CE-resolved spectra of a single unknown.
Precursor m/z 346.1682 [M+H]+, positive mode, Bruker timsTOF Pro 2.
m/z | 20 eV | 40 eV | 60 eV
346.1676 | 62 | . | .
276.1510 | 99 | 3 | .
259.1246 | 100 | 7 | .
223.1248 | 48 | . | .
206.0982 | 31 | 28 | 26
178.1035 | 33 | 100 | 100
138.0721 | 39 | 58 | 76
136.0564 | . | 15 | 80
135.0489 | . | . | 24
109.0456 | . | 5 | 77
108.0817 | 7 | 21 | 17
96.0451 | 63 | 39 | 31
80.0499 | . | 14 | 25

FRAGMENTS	206.0982 C12H13FNO+; 178.1035 C11H13FN+; 138.0721 C8H9FN+; 136.0564 C8H7FN+; 135.0489 C8H6FN+; 109.0456 C7H6F+; 80.0499 C5H6N+
FORMULA	C17H20FN5O2
SMILES	CC(=O)NCc1cn(C2CCCN(c3ccc(F)cc3C)C2=O)nn1
